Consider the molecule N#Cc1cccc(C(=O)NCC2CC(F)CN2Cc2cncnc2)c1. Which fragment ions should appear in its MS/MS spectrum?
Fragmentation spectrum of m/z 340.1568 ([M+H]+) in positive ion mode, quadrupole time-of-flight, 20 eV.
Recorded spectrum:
80.050 = 13
95.061 = 60 "C5H7N2+"
174.103 = 2
194.109 = 13 "C10H13FN3+"
226.098 = 5 "C13H12N3O+"
246.104 = 62 "C13H13FN3O+"
340.157 = 100 "C18H19FN5O+"
Collision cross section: 184.4
